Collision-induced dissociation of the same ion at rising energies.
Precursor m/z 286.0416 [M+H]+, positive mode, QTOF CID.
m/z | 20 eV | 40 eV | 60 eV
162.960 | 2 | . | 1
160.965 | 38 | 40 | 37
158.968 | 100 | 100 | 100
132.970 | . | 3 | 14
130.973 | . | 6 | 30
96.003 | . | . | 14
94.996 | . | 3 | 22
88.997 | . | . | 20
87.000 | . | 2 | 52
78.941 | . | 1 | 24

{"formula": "C11H12ClN3O2S", "smiles": "Cc1noc(CN(C)C(=O)c2scc(C)c2Cl)n1", "name": "3-chloro-N,4-dimethyl-N-[(3-methyl-1,2,4-oxadiazol-5-yl)methyl]thiophene-2-carboxamide"}
